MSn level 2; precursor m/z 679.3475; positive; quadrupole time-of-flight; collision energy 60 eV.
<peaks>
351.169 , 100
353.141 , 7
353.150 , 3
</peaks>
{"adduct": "[2M+Na]+", "formula": "C19H24N2O3"}
